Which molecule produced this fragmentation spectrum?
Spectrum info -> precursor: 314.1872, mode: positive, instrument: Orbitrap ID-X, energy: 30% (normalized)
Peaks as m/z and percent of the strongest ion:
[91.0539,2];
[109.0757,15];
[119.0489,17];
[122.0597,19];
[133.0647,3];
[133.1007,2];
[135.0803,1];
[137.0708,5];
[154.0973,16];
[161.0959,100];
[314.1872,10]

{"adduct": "[M+H]+", "neutral_mass": "313.1790", "precursor_ion": "C18H24N3O2+", "fragments": "161.0959 C11H13O+; 154.0973 C7H12N3O+; 122.0597 C7H8NO+; 119.0489 C8H7O+; 109.0757 C6H9N2+", "diagnostic_ions": "91.0539 = benzyl/tropylium", "formula": "C18H23N3O2", "rdbe": "9", "groups": "amide; benzene ring; pyrazole", "smiles": "Cc1n[nH]c(C)c1CC(=O)NC1CC(C)(C)Oc2ccccc21"}
